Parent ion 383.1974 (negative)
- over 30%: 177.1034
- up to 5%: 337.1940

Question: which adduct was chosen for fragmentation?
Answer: [M+HCOO]-
Question: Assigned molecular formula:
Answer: C21H26N2O2
Question: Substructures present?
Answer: amide; benzene ring
Question: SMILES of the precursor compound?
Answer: CCc1ccc(CCC(=O)NC(C)C(=O)NCc2ccccc2)cc1
Question: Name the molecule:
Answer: N-benzyl-2-[3-(4-ethylphenyl)propanamido]propanamide
Question: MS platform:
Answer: Bruker timsTOF Pro 2
Question: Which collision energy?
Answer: 40 eV
Question: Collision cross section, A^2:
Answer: 199.2
